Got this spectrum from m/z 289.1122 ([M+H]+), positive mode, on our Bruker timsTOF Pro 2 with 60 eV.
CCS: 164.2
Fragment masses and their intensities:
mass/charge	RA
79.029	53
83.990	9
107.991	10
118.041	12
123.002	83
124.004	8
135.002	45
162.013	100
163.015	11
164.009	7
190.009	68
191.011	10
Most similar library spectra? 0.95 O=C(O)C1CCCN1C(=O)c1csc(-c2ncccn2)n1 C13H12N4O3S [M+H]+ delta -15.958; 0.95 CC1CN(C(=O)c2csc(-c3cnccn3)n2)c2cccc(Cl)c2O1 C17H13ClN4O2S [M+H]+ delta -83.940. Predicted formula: C14H16N4OS. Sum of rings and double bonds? 9. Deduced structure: s1cc(C(=O)N2C(C)CCC2C)nc1-c1cnccn1.
